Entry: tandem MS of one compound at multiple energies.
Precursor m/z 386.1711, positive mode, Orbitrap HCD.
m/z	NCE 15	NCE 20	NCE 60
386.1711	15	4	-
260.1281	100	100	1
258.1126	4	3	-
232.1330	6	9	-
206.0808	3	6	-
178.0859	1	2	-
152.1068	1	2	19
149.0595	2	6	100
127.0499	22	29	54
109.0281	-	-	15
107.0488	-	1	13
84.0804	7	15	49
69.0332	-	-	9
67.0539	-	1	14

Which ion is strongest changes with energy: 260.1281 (C15H18NO3+) at the low end, 149.0595 (C9H9O2+) at the high end.
adduct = [M+H]+
formula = C20H23N3O5
smiles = COc1cnc(OC2CCN(C(=O)C3Oc4ccccc4OC3C)CC2)nc1
